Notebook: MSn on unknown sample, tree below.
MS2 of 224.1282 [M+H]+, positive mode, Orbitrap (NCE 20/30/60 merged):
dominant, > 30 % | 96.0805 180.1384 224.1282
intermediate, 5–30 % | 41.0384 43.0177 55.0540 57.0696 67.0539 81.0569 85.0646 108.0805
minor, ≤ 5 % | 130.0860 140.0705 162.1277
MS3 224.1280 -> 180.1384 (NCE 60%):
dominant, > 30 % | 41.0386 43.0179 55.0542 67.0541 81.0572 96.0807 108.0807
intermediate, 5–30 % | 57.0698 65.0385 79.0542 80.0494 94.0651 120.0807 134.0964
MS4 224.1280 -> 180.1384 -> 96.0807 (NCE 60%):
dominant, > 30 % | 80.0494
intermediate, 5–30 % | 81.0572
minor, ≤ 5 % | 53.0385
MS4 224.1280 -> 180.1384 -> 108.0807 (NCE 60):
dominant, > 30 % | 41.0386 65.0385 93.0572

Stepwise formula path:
C12H18NO3+ -(CO2)-> C11H18NO+ -(C5H8O)-> C6H10N+
C12H18NO3+ -(CO2)-> C11H18NO+ -(C4H8O)-> C7H10N+
Formula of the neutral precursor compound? C12H17NO3. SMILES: Cc1cc(C(=O)O)c(C)n1C1CCCOC1.
